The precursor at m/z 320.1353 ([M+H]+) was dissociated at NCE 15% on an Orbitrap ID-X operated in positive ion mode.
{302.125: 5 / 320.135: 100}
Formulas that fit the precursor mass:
C14H17N5O4 (-0.1 ppm), C12H25ClF2NO2P (+0.2 ppm), C9H17F4N5O3 (+4.0 ppm), C15H13N9 (-4.3 ppm); 21 CHNOPSFCl formulas within 5 ppm
Write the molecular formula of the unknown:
C14H17N5O4
Annotate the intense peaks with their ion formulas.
302.125 C14H16N5O3+
2D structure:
COc1nc(CNC(=O)c2ccoc2)nc(N2CCOCC2)n1
